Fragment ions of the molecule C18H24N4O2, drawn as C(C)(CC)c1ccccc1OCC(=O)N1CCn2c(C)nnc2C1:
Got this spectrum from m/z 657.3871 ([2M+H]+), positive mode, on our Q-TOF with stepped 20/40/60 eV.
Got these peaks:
**up to 5%** 139.0973 [C6H11N4+], 180.1012, 273.1349 [C14H17N4O2+]
**5 to 30%** 137.0823 [C6H9N4+]
**over 30%** 329.1975 [C18H25N4O2+]
